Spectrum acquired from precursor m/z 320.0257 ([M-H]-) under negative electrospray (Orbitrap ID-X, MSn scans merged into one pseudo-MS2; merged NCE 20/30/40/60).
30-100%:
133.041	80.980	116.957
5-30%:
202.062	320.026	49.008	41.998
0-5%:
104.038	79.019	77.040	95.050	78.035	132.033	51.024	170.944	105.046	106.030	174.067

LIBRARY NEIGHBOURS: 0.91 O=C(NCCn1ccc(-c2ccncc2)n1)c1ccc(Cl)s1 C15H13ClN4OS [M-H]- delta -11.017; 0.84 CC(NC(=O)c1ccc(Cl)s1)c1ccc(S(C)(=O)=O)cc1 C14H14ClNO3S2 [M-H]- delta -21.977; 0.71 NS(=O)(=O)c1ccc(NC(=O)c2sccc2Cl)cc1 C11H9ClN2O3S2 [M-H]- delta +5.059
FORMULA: C14H12ClN3O2S
FRAGMENTS: 133.041 C7H5N2O-; 116.957 C4H2ClS-; 80.980 C4HS-
GROUPS: amide; furan; thiophene; pyrazole; aryl chloride
SMILES: O=C(NCCn1cc(-c2ccoc2)cn1)c1ccc(Cl)s1
